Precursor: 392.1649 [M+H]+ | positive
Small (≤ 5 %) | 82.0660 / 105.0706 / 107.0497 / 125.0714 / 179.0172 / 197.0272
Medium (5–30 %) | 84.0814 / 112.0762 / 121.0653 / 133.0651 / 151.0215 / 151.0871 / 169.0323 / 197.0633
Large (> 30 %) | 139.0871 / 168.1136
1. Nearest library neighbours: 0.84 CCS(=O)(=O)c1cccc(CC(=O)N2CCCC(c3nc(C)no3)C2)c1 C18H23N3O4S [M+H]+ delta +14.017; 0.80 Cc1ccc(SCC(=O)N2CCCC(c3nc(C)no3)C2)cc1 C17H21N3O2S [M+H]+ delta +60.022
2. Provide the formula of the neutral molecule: C19H25N3O4S
3. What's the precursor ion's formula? C19H26N3O4S+
4. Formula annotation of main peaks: 168.1136 C8H14N3O+; 139.0871 C7H11N2O+; 121.0653 C8H9O+
5. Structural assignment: CCS(=O)(=O)c1ccc(CCC(=O)N2CCCC(c3nc(C)no3)C2)cc1
6. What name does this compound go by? 3-[4-(ethanesulfonyl)phenyl]-1-[3-(3-methyl-1,2,4-oxadiazol-5-yl)piperidin-1-yl]propan-1-one
7. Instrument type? Bruker timsTOF Pro 2
8. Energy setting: 40 eV
9. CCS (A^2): 183.6
